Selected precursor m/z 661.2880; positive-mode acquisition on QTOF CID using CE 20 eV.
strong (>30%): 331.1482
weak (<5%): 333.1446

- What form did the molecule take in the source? [2M+H]+
- Molecular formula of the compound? C18H22N2O2S
